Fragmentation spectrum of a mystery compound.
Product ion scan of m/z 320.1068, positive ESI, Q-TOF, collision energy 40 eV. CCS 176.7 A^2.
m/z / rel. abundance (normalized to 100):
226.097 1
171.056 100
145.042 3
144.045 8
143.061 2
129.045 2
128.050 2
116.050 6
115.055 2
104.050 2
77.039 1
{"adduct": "[M+H]+", "neutral_mass": "319.0991", "precursor_ion": "C15H18N3O3S+", "fragments": "171.056 C10H7N2O+", "formula": "C15H17N3O3S", "rdbe": "9", "groups": "amide, benzene ring, pyrazole", "smiles": "CN(C(=O)c1cnn(-c2ccccc2)c1)C1CCS(=O)(=O)C1"}
